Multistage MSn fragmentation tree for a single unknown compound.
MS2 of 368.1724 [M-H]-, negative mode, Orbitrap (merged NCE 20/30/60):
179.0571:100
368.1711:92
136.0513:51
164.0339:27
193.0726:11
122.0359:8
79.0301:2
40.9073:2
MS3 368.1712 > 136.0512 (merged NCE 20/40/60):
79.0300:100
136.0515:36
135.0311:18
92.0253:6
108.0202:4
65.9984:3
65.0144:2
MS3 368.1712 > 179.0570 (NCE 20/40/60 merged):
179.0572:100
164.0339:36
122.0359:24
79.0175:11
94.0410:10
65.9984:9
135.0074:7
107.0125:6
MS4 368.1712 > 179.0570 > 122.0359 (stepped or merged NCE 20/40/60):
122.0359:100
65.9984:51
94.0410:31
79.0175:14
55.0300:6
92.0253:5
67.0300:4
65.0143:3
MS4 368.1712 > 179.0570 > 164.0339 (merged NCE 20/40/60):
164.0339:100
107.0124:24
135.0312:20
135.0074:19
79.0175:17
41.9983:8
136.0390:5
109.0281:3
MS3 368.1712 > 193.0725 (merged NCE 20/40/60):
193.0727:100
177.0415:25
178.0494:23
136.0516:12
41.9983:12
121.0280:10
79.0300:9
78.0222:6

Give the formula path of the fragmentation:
C19H22N5O3- -(C12H15NO)-> C7H7N4O2- -(C2H3NO)-> C5H4N3O-
C19H22N5O3- -(C12H15NO)-> C7H7N4O2- -(CH3)-> C6H4N4O2-
C19H22N5O3- -(C11H13NO)-> C8H9N4O2-
Top-ranked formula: C19H23N5O3
Superclass/class: Purines and purine derivatives
Structure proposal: CCC(C)c1ccc(NC(=O)Cn2cnc3c2c(=O)n(C)c(=O)n3C)cc1
